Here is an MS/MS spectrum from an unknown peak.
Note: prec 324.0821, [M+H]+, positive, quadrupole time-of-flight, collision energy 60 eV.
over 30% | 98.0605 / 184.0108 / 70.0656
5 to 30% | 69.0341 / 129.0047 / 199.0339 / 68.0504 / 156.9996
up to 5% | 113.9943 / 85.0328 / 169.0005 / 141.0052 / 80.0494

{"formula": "C14H14FN3O3S", "name": "N-(6-fluoro-4-methoxy-1,3-benzothiazol-2-yl)-2-(2-oxopyrrolidin-1-yl)acetamide", "smiles": "c1c(F)cc2sc(NC(=O)CN3CCCC3=O)nc2c1OC"}
